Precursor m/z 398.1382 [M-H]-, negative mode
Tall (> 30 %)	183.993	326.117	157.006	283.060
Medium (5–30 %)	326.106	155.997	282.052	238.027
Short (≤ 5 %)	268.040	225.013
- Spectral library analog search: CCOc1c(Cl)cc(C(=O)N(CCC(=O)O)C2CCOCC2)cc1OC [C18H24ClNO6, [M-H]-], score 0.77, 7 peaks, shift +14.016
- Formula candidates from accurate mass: C14H23F2N3O8 (+0.4 ppm), C19H26ClNO6 (+1.5 ppm), C15H27F2N3O3S2 (-1.8 ppm), C18H23F2N3O3S (+6.7 ppm), C15H21F4N3O5 (+9.4 ppm); 125 CHNOPSFCl formulas within 10 ppm
- Candidate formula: C19H26ClNO6
- Deduce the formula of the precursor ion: C19H25ClNO6-
- Assigned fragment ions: 326.117 C16H21ClNO4-; 282.052 C13H13ClNO4-; 238.027 C11H9ClNO3-; 183.993 C8H5ClO3-; 157.006 C7H6ClO2-; 155.997 C7H5ClO2-
- To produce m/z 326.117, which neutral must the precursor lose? C3H4O2
- Notes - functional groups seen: carboxylic acid, amide, methoxy, benzene ring, aryl chloride
- Structure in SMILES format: COc1cc(C(=O)N(CCC(=O)O)C2CCOCC2)cc(Cl)c1OC(C)C
- Which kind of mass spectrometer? Bruker timsTOF Pro 2
- Which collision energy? 40 eV
- Collision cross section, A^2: 205.6
